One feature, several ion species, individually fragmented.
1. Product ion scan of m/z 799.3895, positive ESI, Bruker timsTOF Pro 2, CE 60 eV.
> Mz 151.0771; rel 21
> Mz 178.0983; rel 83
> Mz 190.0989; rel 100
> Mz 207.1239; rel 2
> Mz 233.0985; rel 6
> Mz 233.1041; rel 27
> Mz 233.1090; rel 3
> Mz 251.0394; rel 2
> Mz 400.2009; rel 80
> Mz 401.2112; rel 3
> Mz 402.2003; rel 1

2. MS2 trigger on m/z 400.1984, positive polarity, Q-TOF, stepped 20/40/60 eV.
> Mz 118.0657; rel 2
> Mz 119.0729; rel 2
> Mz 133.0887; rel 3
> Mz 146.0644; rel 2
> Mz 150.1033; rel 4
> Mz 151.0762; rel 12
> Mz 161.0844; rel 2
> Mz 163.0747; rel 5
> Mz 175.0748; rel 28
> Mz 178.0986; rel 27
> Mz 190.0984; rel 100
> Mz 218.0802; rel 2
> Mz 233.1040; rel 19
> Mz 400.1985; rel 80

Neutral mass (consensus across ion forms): 399.1911 from 799.3895 as [2M+H]+, 399.1911 from 400.1984 as [M+H]+
Q: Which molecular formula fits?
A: C20H25N5O4
Q: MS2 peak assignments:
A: from the [2M+H]+ precursor, 233.1041 C11H13N4O2+; 190.0989 C10H12N3O+; 178.0983 C9H12N3O+; 151.0771 C9H11O2+
Q: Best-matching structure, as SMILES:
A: N(Cc1ccc(OC)c(OC)c1)C(=O)NCc1c(C)nc2c(c1C)c(=O)[nH]n2C
